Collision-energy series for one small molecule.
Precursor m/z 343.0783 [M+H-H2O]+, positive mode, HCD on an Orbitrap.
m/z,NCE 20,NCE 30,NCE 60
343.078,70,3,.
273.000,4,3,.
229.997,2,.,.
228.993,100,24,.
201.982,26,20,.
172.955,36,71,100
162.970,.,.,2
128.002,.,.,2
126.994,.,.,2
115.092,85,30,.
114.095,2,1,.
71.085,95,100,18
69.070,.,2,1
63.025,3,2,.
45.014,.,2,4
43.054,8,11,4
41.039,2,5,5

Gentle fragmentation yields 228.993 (C9H7Cl2N2O+) as the main ion, while stronger fragmentation makes 172.955 (C7H3Cl2O+) the main ion.
Q: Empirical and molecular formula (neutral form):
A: C14H19BCl2N2O4
Q: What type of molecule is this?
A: Benzene and substituted derivatives / Benzoic acids and derivatives
Q: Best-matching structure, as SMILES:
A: CC(C)CC(NC(=O)CNC(=O)c1cc(Cl)ccc1Cl)B(O)O
Q: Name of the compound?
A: Ixazomib
